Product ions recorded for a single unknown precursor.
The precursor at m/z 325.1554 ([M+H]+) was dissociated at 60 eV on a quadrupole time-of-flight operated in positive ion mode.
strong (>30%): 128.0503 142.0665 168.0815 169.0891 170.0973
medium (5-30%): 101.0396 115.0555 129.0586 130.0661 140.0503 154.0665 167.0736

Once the [M+H]+ adduct is accounted for, M = 325.1554 - 1.0073 = 324.1481 Da.
42 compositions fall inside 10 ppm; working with C19H20N2O3 (+2.3 ppm; RDBE 11).
MS2 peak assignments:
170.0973 C12H12N+, loss of C7H9NO3
169.0891 C12H11N+, loss of C7H10NO3
168.0815 C12H10N+, loss of C7H11NO3
167.0736 C12H9N+, loss of C7H12NO3
154.0665 C11H8N+, loss of C8H13NO3
142.0665 C10H8N+, loss of C9H13NO3
128.0503 C9H6N+, loss of C10H15NO3
Fragment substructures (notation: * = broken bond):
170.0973 *c1cc(C2CC2)nc2ccccc12
169.0891 *c1cc(C2CC2)nc2ccccc12
168.0815 *c1cc(C2CC2)nc2ccccc12
167.0736 *c1cc(C2CC2)nc2ccccc12
Hence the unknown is O=C(O)C1CCCN(C(=O)c2cc(C3CC3)nc3ccccc23)C1, corresponding to C19H20N2O3.
